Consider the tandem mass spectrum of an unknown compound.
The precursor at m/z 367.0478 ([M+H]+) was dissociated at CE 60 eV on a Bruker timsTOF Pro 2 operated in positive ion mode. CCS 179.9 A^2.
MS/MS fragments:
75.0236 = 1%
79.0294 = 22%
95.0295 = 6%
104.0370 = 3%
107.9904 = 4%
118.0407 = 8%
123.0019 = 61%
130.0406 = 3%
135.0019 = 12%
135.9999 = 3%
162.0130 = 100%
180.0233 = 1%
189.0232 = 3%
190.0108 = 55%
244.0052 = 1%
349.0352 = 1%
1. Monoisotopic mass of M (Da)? 366.0398
2. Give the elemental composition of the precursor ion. C15H10F3N4O2S+
3. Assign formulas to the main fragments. 79.0294 C4H3N2+
4. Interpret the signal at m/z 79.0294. C4H3N2+
5. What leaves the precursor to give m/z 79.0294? C11H7F3N2O2S
6. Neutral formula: C15H9F3N4O2S
7. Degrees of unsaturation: 12
8. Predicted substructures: amide, benzene ring, thiazole, pyrimidine, trifluoromethyl
9. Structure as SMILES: O=C(Nc1ccc(OC(F)(F)F)cc1)c1csc(-c2ncccn2)n1
